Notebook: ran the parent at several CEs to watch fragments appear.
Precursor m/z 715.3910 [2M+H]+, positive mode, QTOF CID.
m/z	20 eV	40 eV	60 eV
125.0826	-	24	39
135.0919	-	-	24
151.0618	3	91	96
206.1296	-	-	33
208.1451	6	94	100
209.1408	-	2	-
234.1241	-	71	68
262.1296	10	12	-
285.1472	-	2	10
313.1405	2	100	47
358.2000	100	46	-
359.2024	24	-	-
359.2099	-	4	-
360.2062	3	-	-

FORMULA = C17H23N7O2
SMILES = CCN1C(=O)CC(C(=O)Nc2nncn2C2CC2)C1c1cnn(C)c1C
